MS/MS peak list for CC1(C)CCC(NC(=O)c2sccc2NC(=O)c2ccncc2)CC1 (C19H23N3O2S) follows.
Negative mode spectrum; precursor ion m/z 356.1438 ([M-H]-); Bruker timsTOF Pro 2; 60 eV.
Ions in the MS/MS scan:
[78.034,27]
[123.986,69]
[148.010,9]
[148.022,13]
[174.025,19]
[175.033,100]
[176.020,80]
[201.013,81]
Collision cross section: 186.5
